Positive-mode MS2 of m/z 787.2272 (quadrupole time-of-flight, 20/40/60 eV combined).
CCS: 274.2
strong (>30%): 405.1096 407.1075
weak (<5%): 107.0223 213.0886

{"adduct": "[2M+Na]+", "neutral_mass": "382.1197", "formula": "C20H19ClN4O2", "smiles": "O=C1NCCN1Cc1ccccc1NCc1ncc(-c2ccccc2Cl)o1"}
